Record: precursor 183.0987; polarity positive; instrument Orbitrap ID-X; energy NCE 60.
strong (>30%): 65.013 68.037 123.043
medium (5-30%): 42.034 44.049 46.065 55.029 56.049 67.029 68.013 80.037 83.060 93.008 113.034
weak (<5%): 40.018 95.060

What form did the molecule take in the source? [M+H]+. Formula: C6H10N6O. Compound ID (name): dacarbazine. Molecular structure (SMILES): CN(C)N=Nc1nc[nH]c1C(N)=O.
